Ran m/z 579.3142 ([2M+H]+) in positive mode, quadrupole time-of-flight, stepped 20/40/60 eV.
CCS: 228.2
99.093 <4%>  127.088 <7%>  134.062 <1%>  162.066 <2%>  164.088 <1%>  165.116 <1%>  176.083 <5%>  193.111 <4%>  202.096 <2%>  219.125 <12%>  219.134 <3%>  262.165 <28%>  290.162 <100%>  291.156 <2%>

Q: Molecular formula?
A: C14H19N5O2
Q: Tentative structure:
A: Cc1c(-c2cc(CN3CCNC(=O)C3C)on2)cnn1C
